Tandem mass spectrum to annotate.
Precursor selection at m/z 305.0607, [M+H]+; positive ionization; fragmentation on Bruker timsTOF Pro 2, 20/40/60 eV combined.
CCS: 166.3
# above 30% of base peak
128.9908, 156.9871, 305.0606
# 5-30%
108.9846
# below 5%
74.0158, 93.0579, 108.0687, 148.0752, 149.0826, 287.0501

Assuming [M+H]+, what neutral mass results? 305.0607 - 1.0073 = 304.0534 Da.
Mass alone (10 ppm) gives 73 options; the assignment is C14H10ClFN4O, error +2.3 ppm, RDBE 11.
Fragment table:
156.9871 C7H3ClFO+, loss of C7H8N4
128.9908 C6H3ClF+, loss of C8H8N4O
Explained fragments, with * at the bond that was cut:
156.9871 *C(=O)c1cc(F)ccc1Cl
128.9908 *c1cc(F)ccc1Cl
On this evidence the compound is 2-chloro-5-fluoro-N-{7-methyl-[1,2,4]triazolo[4,3-a]pyridin-3-yl}benzamide (C14H10ClFN4O), SMILES Cc1ccn2c(NC(=O)c3cc(F)ccc3Cl)nnc2c1.
